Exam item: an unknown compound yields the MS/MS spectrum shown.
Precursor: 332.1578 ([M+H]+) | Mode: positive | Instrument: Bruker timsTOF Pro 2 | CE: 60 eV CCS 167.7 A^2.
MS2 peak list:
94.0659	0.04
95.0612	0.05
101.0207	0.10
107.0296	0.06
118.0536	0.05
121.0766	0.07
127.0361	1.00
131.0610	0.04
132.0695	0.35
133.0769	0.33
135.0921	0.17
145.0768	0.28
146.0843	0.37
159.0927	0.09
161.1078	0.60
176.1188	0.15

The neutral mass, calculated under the [M+H]+ assumption, is 332.1578 - 1.0073 = 331.1505 Da.
Formula: C18H19F2N3O, +2.7 ppm, RDBE 10 (one of 41 candidates at 10 ppm).
How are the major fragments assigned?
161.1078 C10H13N2+, loss of C8H7F2NO
146.0843 C9H10N2+, loss of C9H10F2NO
135.0921 C8H11N2+, loss of C10H9F2NO
127.0361 C7H5F2+, loss of C11H15N3O
107.0296 C7H4F+, loss of C11H16FN3O
Record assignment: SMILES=C(C(=O)N1CCC(c2nccc(C)n2)CC1)c1ccc(F)c(F)c1; formula=C18H19F2N3O
